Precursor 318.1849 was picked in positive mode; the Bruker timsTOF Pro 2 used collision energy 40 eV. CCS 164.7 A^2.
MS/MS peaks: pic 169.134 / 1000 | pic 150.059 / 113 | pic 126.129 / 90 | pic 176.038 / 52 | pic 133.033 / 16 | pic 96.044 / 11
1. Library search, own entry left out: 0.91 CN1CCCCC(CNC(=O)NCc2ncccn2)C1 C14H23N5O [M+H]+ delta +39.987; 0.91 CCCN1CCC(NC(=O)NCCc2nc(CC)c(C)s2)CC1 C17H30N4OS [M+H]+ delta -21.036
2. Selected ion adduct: [M+H]+
3. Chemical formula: C14H27N3O3S
4. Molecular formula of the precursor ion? C14H28N3O3S+
5. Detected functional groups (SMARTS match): sulfone; tertiary amine; urea; piperidine; pyrrolidine
6. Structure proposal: CN1CCC(CCNC(=O)N2CCC(S(C)(=O)=O)C2)CC1
